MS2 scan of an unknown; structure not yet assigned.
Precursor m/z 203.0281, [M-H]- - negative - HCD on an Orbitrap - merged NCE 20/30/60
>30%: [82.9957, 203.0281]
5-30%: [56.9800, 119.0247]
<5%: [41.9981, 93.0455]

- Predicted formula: C10H8N2OS
- Elucidated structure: O=C(Nc1cccnc1)c1cccs1
